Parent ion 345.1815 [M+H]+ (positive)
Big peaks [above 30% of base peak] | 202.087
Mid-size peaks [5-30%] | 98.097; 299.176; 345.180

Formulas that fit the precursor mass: C19H24N2O4 (+1.8 ppm), C15H31F2O2PS (-2.4 ppm), C11H28N4O6S (+3.7 ppm), C19H27ClF2O (+6.9 ppm); 52 CHNOPSFCl formulas within 10 ppm
What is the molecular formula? C19H24N2O4
Tentative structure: C1(=O)CCCN1Cc1ccc(C(=O)NC2(C(=O)O)CCCCC2)cc1
MS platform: Bruker timsTOF Pro 2
CE: 20 eV
Collision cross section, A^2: 189.3
